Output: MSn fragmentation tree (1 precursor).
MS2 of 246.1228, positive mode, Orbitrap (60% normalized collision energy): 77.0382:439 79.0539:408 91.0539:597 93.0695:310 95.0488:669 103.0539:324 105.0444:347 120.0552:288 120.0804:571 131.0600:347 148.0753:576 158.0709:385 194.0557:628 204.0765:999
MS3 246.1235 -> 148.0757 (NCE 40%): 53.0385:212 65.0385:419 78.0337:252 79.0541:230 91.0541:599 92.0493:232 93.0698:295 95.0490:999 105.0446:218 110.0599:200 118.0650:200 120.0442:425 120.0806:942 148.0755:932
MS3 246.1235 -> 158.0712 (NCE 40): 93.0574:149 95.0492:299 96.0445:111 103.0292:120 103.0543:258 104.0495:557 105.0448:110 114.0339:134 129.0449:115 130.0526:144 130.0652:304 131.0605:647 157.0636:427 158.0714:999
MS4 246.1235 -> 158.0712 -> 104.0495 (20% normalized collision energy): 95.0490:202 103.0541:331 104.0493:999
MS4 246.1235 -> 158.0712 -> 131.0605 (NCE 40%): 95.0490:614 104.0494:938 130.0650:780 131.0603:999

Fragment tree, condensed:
C13H16N3O2+ -(C4H8O2)-> C9H8N3+ -(C2H2N2)-> C7H6N+
C13H16N3O2+ -(C4H8O2)-> C9H8N3+ -(CHN)-> C8H7N2+
ADDUCT	[M+H]+
FORMULA	C13H15N3O2
SMILES	CC(C)n1ncc2c(C(=O)O)cc(C3CC3)nc21
